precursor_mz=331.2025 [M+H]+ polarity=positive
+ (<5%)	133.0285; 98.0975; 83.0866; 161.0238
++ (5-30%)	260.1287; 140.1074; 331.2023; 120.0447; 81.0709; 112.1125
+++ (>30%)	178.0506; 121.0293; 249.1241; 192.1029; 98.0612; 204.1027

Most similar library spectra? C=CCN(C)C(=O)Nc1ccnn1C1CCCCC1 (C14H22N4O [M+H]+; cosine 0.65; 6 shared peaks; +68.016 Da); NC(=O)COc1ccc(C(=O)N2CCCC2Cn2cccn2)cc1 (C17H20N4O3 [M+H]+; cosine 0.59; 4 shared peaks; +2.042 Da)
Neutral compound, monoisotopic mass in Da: 330.1943
Possible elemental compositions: C14H29F3N2OS (-0.1 ppm), C19H26N2O3 (+2.7 ppm), C19H26F4 (-5.6 ppm), C13H27N6O2P (+5.8 ppm); 25 CHNOPSFCl formulas within 10 ppm
Formula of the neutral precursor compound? C19H26N2O3
Major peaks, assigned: 260.1287 C15H18NO3+, 249.1241 C13H17N2O3+, 204.1027 C12H14NO2+, 192.1029 C11H14NO2+, 178.0506 C9H8NO3+, 140.1074 C8H14NO+, 121.0293 C7H5O2+, 98.0612 C5H8NO+
Which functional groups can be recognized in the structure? amide; benzene ring; pyrrolidine
Which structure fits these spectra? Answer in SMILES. O=C(COc1ccc(C(=O)N2CCCC2)cc1)NC1CCCCC1
Instrument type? Bruker timsTOF Pro 2
Energy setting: 40 eV
CCS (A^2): 193.3
